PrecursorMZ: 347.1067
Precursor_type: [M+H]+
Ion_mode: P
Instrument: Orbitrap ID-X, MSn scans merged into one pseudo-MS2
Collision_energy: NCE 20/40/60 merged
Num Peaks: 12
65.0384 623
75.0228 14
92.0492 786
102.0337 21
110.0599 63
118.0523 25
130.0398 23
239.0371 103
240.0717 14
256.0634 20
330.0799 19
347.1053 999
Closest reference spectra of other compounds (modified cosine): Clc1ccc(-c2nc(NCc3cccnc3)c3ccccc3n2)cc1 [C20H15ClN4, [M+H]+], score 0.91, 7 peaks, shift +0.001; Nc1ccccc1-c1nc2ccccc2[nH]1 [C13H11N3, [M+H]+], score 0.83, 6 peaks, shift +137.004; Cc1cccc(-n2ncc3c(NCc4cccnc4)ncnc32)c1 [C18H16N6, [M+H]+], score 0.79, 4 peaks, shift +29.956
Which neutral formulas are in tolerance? C10H24ClN4O3PS (-0.3 ppm), C18H14N6S (-1.9 ppm), C14H16F6O3 (-2.7 ppm), C15H23O5PS (-2.8 ppm), C20H14F4O (+3.9 ppm); 45 CHNOPSFCl formulas within 5 ppm
Which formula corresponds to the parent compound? C18H14N6S
What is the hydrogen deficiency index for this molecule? 15
